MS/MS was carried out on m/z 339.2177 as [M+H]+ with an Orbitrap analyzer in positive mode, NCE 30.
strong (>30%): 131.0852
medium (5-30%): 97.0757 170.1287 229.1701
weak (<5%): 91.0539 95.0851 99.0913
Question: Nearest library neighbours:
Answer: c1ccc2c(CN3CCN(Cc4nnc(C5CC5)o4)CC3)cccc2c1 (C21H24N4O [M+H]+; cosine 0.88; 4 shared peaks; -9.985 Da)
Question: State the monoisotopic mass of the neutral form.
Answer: 338.2107
Question: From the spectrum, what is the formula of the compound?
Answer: C20H26N4O
Question: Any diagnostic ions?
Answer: 91.0539 = benzyl/tropylium
Question: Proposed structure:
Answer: c1ccccc1C=C(C)CN1CCN(C)C(c2nc(C3CC3)no2)C1
Question: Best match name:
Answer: 2-(3-cyclopropyl-1,2,4-oxadiazol-5-yl)-1-methyl-4-(2-methyl-3-phenylprop-2-en-1-yl)piperazine
